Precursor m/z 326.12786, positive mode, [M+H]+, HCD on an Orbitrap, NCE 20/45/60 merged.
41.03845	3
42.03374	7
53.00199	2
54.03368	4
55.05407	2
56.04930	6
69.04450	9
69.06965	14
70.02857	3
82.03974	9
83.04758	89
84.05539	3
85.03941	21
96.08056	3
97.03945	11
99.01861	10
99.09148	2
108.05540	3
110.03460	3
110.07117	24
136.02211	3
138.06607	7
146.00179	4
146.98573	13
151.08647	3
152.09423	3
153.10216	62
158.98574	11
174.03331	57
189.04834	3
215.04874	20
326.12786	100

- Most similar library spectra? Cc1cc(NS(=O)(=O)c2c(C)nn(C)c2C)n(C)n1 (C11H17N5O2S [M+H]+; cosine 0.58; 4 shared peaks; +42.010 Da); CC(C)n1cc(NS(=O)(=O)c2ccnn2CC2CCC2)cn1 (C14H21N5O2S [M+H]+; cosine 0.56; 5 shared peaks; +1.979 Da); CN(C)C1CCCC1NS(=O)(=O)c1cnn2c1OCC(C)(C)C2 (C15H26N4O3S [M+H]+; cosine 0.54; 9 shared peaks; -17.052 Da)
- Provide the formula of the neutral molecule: C13H19N5O3S
- m/z 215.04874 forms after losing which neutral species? C5H9N3
- Which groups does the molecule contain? sulfonamide; pyrazole
- Best-matching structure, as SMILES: CCn1nccc1NS(=O)(=O)c1cnn2c1OCC(C)(C)C2
- Molecule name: N-(1-ethyl-1H-pyrazol-5-yl)-6,6-dimethyl-5H,6H,7H-pyrazolo[3,2-b][1,3]oxazine-3-sulfonamide
